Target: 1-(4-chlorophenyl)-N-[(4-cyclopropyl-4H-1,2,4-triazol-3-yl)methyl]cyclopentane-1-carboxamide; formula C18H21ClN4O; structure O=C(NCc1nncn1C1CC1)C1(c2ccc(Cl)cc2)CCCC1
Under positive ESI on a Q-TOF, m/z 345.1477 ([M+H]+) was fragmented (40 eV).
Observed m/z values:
198.0226 / 30
179.0630 / 51 "C11H12Cl+"
139.0983 / 51 "C6H11N4+"
125.0158 / 100 "C7H6Cl+"
122.0717 / 18 "C6H8N3+"
120.0441 / 5
119.0368 / 8
110.0716 / 32 "C5H8N3+"
97.0511 / 4 "C3H5N4+"
70.0401 / 3 "C2H4N3+"
67.0545 / 5 "C5H7+"
CCS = 182.6
